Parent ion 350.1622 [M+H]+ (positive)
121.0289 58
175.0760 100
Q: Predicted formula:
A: C19H19N5O2
Q: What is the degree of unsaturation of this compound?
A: 13
Q: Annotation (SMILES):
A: Cc1ccc(-n2nccc2NC(=O)c2ccc(OCC3CC3)cc2)nn1
Q: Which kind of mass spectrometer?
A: Bruker timsTOF Pro 2
Q: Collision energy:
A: 20 eV
Q: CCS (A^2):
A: 190.6
